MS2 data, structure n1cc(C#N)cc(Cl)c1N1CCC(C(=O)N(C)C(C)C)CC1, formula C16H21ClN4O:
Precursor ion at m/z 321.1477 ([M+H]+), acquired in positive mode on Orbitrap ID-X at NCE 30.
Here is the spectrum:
MZ=321.148 rel=5 assignment=C16H22ClN4O+
MZ=248.059 rel=100 assignment=C12H11ClN3O+
MZ=230.048 rel=2 assignment=C12H9ClN3+
MZ=220.064 rel=51 assignment=C11H11ClN3+
MZ=192.033 rel=2 assignment=C9H7ClN3+
MZ=168.139 rel=6 assignment=C10H18NO+
MZ=166.017 rel=83 assignment=C7H5ClN3+
MZ=126.091 rel=3 assignment=C7H12NO+
MZ=74.096 rel=40 assignment=C4H12N+
